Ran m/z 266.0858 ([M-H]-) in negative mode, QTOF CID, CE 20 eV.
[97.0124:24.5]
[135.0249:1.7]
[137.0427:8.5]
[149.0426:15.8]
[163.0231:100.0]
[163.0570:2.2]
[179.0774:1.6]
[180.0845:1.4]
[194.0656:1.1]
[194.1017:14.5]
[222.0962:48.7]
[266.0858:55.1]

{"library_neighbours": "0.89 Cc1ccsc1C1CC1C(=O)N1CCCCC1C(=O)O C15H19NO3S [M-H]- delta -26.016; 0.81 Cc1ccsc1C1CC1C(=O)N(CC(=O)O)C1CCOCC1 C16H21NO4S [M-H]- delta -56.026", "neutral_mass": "267.0929", "candidate_formulas": "C13H17NO3S (+0.6 ppm), C9H16F2N3O2P (-6.5 ppm), C13H14FNO4 (+8.9 ppm); 19 CHNOPSFCl formulas within 10 ppm", "formula": "C13H17NO3S", "fragments": "222.0962 C12H16NOS-; 194.1017 C11H16NS-; 163.0231 C9H7OS-; 149.0426 C9H9S-; 137.0427 C8H9S-; 97.0124 C5H5S-", "neutral_losses": "CO2 (carbon dioxide) to 222.0962", "name": "2-{N-ethyl-1-[2-(3-methylthiophen-2-yl)cyclopropyl]formamido}acetic acid", "smiles": "CCN(CC(=O)O)C(=O)C1CC1c1sccc1C"}
